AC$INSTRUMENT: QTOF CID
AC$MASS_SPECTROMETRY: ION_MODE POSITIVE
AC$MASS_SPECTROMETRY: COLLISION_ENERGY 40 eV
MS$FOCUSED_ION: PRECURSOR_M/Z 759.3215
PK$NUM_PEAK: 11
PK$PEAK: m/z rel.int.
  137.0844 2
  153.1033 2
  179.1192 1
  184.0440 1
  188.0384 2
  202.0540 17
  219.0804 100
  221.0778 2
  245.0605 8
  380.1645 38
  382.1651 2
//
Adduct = [2M+H]+
Formula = C18H25N3O4S
Smiles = CNC(=O)C1CCS(=O)(=O)C12CN(C(=O)NCCc1cccc(C)c1)C2
Name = N8-methyl-N2-[2-(3-methylphenyl)ethyl]-5,5-dioxo-5lambda6-thia-2-azaspiro[3.4]octane-2,8-dicarboxamide
